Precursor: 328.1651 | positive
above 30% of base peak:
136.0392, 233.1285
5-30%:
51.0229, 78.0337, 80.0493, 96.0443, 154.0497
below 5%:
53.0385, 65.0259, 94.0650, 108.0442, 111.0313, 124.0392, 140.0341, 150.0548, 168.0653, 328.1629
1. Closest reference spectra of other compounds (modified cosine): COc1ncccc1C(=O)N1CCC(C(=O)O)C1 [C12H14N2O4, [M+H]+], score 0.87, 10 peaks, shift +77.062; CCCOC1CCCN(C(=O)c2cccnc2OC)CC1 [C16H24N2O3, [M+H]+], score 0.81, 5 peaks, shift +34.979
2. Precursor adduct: [M+H]+
3. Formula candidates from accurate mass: C16H23F2N3S (-0.8 ppm), C18H21N3O3 (-1.4 ppm), C13H21F4N3O2 (+2.5 ppm), C11H26FN5OS2 (+4.7 ppm); 19 CHNOPSFCl formulas within 5 ppm
4. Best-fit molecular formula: C18H21N3O3
5. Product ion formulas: 233.1285 C13H17N2O2+; 136.0392 C7H6NO2+; 96.0443 C5H6NO+; 80.0493 C5H6N+; 78.0337 C5H4N+
6. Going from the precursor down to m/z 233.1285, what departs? C5H5NO
7. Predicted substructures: amide; methoxy; pyridine; piperidine
8. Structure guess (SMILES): COc1ncccc1C(=O)N1CCCC(COc2ccncc2)C1
9. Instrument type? Orbitrap ID-X, MSn scans merged into one pseudo-MS2
10. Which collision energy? merged NCE 15/20/40/45/60
